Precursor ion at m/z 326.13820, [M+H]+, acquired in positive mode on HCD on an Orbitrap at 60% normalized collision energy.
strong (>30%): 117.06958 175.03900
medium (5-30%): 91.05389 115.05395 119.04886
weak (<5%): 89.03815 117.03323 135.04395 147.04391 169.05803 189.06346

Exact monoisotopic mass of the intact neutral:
325.1314
Best-matching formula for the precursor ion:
C19H20NO4+
Determine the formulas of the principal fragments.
175.03900 C10H7O3+; 119.04886 C8H7O+; 117.06958 C9H9+; 117.03323 C8H5O+; 115.05395 C9H7+; 91.05389 C7H7+
Which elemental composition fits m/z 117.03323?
C8H5O+
Precursor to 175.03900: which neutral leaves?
C9H13NO
What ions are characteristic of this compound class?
91.05389 = benzyl/tropylium
Molecular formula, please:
C19H19NO4
RDBE:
11
Anyone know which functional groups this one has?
amide, alcohol, methoxy, benzene ring, furan
Propose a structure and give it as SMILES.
COc1cccc2cc(C(=O)NCCC(O)c3ccccc3)oc12
